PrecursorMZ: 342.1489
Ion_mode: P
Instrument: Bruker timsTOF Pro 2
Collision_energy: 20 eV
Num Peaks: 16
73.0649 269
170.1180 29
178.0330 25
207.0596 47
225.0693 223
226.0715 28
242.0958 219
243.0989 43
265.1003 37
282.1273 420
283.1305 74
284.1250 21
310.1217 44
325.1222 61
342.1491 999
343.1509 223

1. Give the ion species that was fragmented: [M+H]+
2. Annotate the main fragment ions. 282.1273 C13H20N3O2S+, 225.0693 C10H13N2O2S+, 73.0649 C4H9O+
3. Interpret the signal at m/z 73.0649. C4H9O+
4. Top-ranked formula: C15H23N3O4S
5. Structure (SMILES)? CCC(OC)C(=O)N1CCN(c2ccccc2S(N)(=O)=O)CC1
